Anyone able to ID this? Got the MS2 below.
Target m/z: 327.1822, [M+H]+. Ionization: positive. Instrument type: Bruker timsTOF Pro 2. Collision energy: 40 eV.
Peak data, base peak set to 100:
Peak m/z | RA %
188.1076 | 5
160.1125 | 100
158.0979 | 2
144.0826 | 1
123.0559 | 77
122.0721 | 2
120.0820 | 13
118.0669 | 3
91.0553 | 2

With [M+H]+ as the ion type, we get M = 327.1822 - 1.0073 = 326.1749.
Taking C18H22N4O2 from the 33 candidates at 10 ppm (+2.0 ppm error, RDBE 10).
Formulas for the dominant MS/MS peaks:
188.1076 C12H14NO+, loss of C6H9N3O
160.1125 C11H14N+, loss of C7H9N3O2
123.0559 C6H7N2O+, loss of C12H16N2O
120.0820 C8H10N+, loss of C10H13N3O2
118.0669 C8H8N+, loss of C10H15N3O2
Annotated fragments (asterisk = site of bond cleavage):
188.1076 *C1CCCN(c2ccc(C)cc2)C1=O
123.0559 *C(=O)c1cc(C)n(C)n1
120.0820 *CN(*)c1ccc(C)cc1
118.0669 *CN(*)c1ccc(C)cc1
Pretty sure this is Cc1ccc(N2CCCC(NC(=O)c3cc(C)n(C)n3)C2=O)cc1 - formula checks out as C18H22N4O2.
